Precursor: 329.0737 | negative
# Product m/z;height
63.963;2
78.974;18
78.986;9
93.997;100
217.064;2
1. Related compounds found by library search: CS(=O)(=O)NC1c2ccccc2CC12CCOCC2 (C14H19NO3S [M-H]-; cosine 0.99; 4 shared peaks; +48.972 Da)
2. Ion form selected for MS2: [M-H]-
3. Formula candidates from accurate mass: C10H20FN2O5PS (-1.5 ppm), C14H19ClN2O3S (+1.5 ppm), C17H12F2N2O3 (-1.9 ppm), C12H21ClF2N2S2 (+2.1 ppm); 83 CHNOPSFCl formulas within 10 ppm
4. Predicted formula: C14H19ClN2O3S
5. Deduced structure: CS(=O)(=O)NCC1CCCCN1C(=O)c1ccccc1Cl
6. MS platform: Bruker timsTOF Pro 2
7. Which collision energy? 40 eV
8. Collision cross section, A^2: 173.6
